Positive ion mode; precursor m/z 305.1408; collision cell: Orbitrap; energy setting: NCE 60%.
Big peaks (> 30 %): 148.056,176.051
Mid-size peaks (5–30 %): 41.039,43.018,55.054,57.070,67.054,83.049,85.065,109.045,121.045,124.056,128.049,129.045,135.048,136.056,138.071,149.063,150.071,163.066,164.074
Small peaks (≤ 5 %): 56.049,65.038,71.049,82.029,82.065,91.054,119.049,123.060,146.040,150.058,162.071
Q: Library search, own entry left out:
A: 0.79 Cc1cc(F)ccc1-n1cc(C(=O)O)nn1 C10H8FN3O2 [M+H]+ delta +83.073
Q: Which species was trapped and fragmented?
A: [M+H]+
Q: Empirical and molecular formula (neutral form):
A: C15H17FN4O2
Q: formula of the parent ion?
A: C15H18FN4O2+
Q: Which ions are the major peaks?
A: 109.045 C7H6F+; 67.054 C5H7+; 43.018 C2H3O+
Q: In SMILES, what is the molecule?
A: Cc1cc(F)ccc1-n1cc(C(=O)NCC2CCCO2)nn1
